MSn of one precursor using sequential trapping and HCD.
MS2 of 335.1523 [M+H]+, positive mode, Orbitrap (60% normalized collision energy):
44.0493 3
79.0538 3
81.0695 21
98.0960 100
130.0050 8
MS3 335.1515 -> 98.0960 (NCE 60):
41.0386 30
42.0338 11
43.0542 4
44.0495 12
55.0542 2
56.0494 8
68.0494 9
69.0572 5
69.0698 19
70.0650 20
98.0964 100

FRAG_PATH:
C18H24ClN2O2+ -(C12H12ClNO2)-> C6H12N+
FORMULA	C18H23ClN2O2
SMILES	O=C(C1CC=CCC1)N1CCC(COc2ccncc2Cl)CC1
